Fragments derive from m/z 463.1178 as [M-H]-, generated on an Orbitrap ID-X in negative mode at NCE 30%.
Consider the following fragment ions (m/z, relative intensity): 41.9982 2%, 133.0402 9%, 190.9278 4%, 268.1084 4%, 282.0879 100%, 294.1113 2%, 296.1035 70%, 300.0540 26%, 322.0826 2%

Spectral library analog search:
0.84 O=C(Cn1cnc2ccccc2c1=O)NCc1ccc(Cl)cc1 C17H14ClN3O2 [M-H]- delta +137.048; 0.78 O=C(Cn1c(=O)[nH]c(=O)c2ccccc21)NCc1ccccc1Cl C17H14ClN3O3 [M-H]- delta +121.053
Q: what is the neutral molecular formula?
C24H21ClN4O4
Identify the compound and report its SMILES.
COc1ccc(Cn2c(=O)c3ncccc3n(CC(=O)NCc3ccccc3Cl)c2=O)cc1
